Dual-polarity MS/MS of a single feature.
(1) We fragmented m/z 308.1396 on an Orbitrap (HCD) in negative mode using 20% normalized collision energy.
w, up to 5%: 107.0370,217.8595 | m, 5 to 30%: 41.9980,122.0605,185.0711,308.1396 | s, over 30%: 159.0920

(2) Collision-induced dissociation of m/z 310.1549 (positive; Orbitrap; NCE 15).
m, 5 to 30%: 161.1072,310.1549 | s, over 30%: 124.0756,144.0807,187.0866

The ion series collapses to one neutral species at 309.1469 from 308.1396 as [M-H]-; 309.1476 from 310.1549 as [M+H]+.
- Molecular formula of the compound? C18H19N3O2
- Annotate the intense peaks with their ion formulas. from the [M+H]+ precursor, 187.0866 C11H11N2O+, 161.1072 C10H13N2+, 144.0807 C10H10N+, 124.0756 C7H10NO+
- Connectivity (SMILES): COc1ccccc1NC(=O)NCCc1c[nH]c2ccccc12
